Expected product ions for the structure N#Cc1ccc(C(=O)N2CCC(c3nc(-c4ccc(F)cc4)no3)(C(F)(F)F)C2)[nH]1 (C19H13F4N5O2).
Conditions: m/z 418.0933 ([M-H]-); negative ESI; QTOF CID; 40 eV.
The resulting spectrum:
176.027 999
160.052 678
240.057 594 C13H7FN3O-
260.065 560 C13H8F2N3O-
204.022 442
184.016 439
91.031 370
146.036 367 C7H4N3O-
137.016 254
300.078 213
254.054 171
133.021 163 C7H2FN2-
139.031 150
213.047 144 C12H6FN2O-
194.036 132
418.092 131 C19H12F4N5O2-
